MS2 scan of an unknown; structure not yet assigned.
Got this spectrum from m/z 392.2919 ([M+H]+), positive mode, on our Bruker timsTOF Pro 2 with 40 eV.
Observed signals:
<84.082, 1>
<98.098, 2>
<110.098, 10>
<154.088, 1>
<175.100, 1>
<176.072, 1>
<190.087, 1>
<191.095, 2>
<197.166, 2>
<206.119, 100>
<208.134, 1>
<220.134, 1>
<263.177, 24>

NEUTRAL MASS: 391.2835
PRECURSOR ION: C22H38N3O3+
FRAGMENTS: 263.177 C15H23N2O2+; 206.119 C12H16NO2+; 110.098 C7H12N+
FORMULA: C22H37N3O3
RDBE: 6
GROUPS: amide; methoxy; tertiary amine; aniline nitrogen; benzene ring; piperidine
SMILES: COc1cc(NC2CCN(C(C)C(=O)N(C(C)C)C(C)C)CC2)cc(OC)c1
NAME: 2-{4-[(3,5-dimethoxyphenyl)amino]piperidin-1-yl}-N,N-bis(propan-2-yl)propanamide
